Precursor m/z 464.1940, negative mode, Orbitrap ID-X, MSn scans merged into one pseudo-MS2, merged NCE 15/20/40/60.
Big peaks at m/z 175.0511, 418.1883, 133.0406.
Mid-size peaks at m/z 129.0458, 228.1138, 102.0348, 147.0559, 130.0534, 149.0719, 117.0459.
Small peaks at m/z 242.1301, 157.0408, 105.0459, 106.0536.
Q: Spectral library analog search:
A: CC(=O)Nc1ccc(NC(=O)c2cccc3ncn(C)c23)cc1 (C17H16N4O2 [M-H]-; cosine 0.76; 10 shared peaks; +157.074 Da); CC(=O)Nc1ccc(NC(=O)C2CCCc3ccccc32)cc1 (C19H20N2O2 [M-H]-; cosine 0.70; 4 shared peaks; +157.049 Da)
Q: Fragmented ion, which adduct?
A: [M+HCOO]-
Q: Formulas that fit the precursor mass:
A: C23H25N5O3 (+0.1 ppm), C15H35ClN3O6P (+1.4 ppm), C18H26ClN9O (+2.2 ppm), C22H29NO7 (+3.3 ppm), C22H30ClN3O3 (-4.2 ppm); 55 CHNOPSFCl formulas within 5 ppm
Q: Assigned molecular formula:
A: C23H25N5O3
Q: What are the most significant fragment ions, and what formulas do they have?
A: 418.1883 C23H24N5O3-, 228.1138 C13H14N3O-, 175.0511 C9H7N2O2-, 147.0559 C8H7N2O-, 133.0406 C7H5N2O-, 130.0534 C8H6N2-, 129.0458 C8H5N2-, 102.0348 C7H4N-
Q: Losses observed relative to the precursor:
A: CH2O2 (formic acid from the adduct) to 418.1883
Q: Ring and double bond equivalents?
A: 14
Q: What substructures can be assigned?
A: amide, benzene ring, piperidine, pyrazole
Q: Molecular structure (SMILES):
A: CC(=O)Nc1ccc(NC(=O)Cn2nc(C(=O)N3CCCCC3)c3ccccc32)cc1
Q: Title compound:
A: N-(4-ACETAMIDOPHENYL)-2-[3-(PIPERIDINE-1-CARBONYL)-1H-INDAZOL-1-YL]ACETAMIDE
